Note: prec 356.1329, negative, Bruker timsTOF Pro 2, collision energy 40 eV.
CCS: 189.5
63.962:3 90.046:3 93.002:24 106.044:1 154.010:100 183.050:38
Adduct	[M-H]-
Candidate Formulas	C12H25ClFN5O2S (+0.1 ppm), C20H23NO3S (+0.9 ppm), C7H20ClF4N9O (-3.8 ppm), C11H28N5O2PS2 (-5.7 ppm); 67 CHNOPSFCl formulas within 10 ppm
Formula	C20H23NO3S
Groups	amide; sulfone; benzene ring
Smiles	CCS(=O)(=O)c1cccc(CC(=O)NCc2ccc(C3CC3)cc2)c1
